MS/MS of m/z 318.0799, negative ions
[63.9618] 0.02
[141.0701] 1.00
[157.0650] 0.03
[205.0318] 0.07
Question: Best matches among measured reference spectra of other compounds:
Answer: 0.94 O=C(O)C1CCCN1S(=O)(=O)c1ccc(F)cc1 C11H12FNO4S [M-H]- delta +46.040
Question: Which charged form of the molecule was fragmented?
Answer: [M-H]-
Question: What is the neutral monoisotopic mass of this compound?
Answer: 319.0878
Question: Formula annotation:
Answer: C16H17NO4S
Question: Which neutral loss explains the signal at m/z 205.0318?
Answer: C5H7NO2
Question: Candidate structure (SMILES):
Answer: Cc1ccc(S(=O)(=O)N2CCCC2C(=O)O)c2ccccc12
Question: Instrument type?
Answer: Orbitrap ID-X
Question: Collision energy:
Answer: NCE 60%
